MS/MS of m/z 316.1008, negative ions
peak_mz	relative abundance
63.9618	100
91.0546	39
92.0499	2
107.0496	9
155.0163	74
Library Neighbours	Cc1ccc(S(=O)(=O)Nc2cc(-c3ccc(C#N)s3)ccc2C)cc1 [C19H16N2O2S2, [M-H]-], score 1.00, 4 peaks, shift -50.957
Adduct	[M-H]-
Formula	C17H19NO3S
Precursor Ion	C17H18NO3S-
Fragments	91.0546 C7H7-, 63.9618 O2S-
Name	N-phenyl-4-tosylbutanamide
Smiles	Cc1ccc(S(=O)(=O)CCCC(=O)Nc2ccccc2)cc1
Instrument	Orbitrap ID-X
Collision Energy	60% (normalized)
